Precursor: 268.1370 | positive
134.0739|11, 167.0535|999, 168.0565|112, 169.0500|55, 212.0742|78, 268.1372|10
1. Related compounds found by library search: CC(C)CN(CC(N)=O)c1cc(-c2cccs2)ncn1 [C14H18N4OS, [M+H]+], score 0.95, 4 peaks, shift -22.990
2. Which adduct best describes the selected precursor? [M+H]+
3. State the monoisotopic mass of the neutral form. 267.1293
4. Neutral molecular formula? C14H21NO2S
5. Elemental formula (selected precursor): C14H22NO2S+
6. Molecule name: N-tert-butyl-2-[(4-methoxyphenyl)sulfanyl]propanamide
7. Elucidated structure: COc1ccc(SC(C)C(=O)NC(C)(C)C)cc1
8. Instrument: Bruker timsTOF Pro 2
9. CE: 20 eV
10. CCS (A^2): 161.1
